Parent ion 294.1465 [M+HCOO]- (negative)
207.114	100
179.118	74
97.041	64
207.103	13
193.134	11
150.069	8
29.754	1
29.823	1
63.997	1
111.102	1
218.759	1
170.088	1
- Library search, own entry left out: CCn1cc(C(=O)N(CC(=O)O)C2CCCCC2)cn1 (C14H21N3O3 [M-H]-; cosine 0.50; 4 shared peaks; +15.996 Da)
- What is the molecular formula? C13H19N3O2
- Compound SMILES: C(=O)(Nc1conc1C)NC1CC12CCCCC2
- Name: 1-(3-methyl-1,2-oxazol-4-yl)-3-{spiro[2.5]octan-1-yl}urea
- MS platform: Bruker timsTOF Pro 2
- CE: 40 eV
- Collision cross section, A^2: 238.5
